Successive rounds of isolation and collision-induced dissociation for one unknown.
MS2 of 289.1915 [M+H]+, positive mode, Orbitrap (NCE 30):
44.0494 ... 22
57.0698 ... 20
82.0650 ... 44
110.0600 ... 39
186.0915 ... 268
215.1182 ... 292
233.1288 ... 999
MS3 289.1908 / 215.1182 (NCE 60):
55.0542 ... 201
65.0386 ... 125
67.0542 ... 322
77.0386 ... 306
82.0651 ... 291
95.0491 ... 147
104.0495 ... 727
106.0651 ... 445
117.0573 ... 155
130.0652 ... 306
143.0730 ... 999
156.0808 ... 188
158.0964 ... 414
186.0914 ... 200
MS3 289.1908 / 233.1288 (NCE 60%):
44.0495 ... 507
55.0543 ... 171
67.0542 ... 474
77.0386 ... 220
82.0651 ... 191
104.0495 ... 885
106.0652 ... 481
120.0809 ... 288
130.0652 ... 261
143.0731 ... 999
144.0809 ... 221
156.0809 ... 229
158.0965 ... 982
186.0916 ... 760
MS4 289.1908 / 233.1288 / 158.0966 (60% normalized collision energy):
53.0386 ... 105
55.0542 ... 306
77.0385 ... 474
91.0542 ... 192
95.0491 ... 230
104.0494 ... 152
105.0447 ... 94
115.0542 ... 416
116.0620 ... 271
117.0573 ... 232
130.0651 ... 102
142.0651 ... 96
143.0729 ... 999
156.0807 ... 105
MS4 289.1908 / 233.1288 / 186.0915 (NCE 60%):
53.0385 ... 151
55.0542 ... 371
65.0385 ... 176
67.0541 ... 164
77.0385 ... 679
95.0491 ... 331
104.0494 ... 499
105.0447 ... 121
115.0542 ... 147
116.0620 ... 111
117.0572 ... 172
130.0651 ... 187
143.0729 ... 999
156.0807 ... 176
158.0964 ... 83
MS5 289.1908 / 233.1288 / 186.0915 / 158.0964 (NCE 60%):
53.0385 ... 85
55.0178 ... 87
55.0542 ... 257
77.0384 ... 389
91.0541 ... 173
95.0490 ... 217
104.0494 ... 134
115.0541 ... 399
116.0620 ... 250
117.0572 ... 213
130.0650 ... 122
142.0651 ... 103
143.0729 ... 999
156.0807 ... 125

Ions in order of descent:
C17H25N2O2+, minus C4H10O gives C13H15N2O+
C17H25N2O2+, minus C4H8 gives C13H17N2O2+, minus C2H5NO2 gives C11H12N+
C17H25N2O2+, minus C4H8 gives C13H17N2O2+, minus CH5NO gives C12H12NO+, minus CO gives C11H12N+
FORMULA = C17H24N2O2
SMILES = CC(C)(C)OC(=O)C12CNCC1CN(c1ccccc1)C2
